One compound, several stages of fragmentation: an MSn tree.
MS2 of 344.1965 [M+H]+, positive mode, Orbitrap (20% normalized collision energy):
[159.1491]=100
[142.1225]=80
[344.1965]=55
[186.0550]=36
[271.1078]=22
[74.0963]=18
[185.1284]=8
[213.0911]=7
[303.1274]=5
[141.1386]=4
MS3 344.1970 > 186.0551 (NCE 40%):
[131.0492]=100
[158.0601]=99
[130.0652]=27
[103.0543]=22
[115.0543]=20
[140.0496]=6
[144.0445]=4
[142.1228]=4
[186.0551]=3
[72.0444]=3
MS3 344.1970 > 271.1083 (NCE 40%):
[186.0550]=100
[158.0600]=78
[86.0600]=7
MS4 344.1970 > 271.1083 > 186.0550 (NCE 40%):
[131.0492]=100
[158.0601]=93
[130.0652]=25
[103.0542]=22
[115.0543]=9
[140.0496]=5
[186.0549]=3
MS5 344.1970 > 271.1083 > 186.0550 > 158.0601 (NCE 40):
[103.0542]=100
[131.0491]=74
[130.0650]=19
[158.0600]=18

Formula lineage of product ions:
C19H26N3O3+ -(C8H18N2O)-> C11H8NO2+
C19H26N3O3+ -(C4H11N)-> C15H15N2O3+ -(C4H7NO)-> C11H8NO2+ -(CO)-> C10H8NO+
So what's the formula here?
C19H25N3O3
Proposed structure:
C(=O)(CCCNC(=O)Cc1cc2ccccc2c(=O)[nH]1)N(CC)CC
Compound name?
N,N-diethyl-4-[2-(1-oxo-1,2-dihydroisoquinolin-3-yl)acetamido]butanamide
